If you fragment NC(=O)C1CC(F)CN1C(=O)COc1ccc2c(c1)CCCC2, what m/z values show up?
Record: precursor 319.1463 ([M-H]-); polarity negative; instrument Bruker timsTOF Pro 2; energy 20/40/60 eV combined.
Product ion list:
m/z (Th)|Rel. Int.|assignment
147.082|100|C10H11O-
151.051|20|C7H7N2O2-
119.050|15|C8H7O-
148.099|6|
145.065|6|C10H9O-
299.146|6|
146.098|3|C10H12N-
319.151|2|
